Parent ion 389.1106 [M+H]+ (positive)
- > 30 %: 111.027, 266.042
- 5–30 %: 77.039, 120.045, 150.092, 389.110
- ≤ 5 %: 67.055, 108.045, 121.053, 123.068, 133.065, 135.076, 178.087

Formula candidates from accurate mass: C18H20N4O2S2 (+1.4 ppm), C28H17Cl (+3.7 ppm), C9H21Cl2F3N6O3 (+7.5 ppm); 171 CHNOPSFCl formulas within 10 ppm. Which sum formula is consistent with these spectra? C18H20N4O2S2. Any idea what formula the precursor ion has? C18H21N4O2S2+. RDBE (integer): 11. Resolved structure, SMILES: COc1ccccc1NC(=O)C(C)Sc1nncn1CCc1cccs1. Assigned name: N-(2-methoxyphenyl)-2-({4-[2-(thiophen-2-yl)ethyl]-4H-1,2,4-triazol-3-yl}sulfanyl)propanamide. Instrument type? Bruker timsTOF Pro 2. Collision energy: stepped 20/40/60 eV. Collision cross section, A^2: 191.7.
